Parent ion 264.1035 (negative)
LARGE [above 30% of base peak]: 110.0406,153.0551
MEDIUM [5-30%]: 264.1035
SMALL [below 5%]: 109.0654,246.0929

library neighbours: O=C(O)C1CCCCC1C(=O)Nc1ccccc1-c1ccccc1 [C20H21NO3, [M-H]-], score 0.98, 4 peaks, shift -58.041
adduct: [M-H]-
neutral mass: 265.1114
formula: C14H16FNO3
groups: carboxylic acid; amide; benzene ring; aryl fluoride
smiles: O=C(O)C1CCCCC1C(=O)Nc1ccccc1F
instrument: Orbitrap ID-X
collision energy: 20% (normalized)
